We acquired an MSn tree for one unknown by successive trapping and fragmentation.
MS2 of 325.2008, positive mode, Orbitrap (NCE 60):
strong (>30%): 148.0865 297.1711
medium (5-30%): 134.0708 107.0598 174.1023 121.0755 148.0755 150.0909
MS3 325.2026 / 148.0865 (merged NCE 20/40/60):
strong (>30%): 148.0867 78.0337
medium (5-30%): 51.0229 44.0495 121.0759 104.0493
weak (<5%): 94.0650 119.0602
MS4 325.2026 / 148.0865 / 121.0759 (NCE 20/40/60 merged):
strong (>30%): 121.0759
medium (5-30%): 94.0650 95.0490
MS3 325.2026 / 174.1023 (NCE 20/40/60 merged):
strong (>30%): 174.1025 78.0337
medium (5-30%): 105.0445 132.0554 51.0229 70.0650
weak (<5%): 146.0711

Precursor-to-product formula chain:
C19H25N4O+, minus C11H15NO gives C8H10N3+, minus CHN gives C7H9N2+
C19H25N4O+, minus C9H13NO gives C10H12N3+
Q: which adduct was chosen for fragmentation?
[M+H]+
Provide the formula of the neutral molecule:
C19H24N4O
Candidate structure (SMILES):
C1CC(c2cc(N3CCN(c4cccc(OC)c4)CC3)ncn2)C1
